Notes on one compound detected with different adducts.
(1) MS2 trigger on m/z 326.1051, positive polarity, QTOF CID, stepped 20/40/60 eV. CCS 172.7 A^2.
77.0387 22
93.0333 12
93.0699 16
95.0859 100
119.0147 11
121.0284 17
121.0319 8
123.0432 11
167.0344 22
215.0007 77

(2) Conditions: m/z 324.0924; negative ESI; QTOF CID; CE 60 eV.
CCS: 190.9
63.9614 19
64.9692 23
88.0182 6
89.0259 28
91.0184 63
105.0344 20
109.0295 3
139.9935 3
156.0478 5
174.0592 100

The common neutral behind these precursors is 325.0978 from 326.1051 as [M+H]+; 325.0997 from 324.0924 as [M-H]-.
1. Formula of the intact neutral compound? C15H19NO5S
2. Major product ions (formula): from the [M+H]+ precursor, 215.0007 C8H7O5S+, 121.0284 C7H5O2+, 95.0859 C7H11+, 93.0699 C7H9+, 77.0387 C6H5+
3. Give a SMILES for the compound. COc1cc(C(=O)O)ccc1S(=O)(=O)NC1CCCC2CC21
